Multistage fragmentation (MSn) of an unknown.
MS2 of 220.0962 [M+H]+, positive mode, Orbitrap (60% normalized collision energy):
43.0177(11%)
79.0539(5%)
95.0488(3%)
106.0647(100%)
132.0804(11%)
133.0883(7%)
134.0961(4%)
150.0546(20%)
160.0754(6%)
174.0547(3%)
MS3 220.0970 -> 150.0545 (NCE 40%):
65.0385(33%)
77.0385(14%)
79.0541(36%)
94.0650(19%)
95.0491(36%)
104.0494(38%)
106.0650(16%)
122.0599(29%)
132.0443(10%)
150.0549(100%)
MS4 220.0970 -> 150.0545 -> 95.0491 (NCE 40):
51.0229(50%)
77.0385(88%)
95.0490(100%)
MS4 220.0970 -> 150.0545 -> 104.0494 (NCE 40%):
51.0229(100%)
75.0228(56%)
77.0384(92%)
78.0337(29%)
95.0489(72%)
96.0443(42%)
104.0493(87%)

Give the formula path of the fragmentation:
C12H14NO3+ -(C4H6O)-> C8H8NO2+ -(C2HNO)-> C6H7O+
C12H14NO3+ -(C4H6O)-> C8H8NO2+ -(CH2O2)-> C7H6N+
formula	C12H13NO3
smiles	c1cc(C(=O)O)cc2c1N(C(C)=O)CCC2
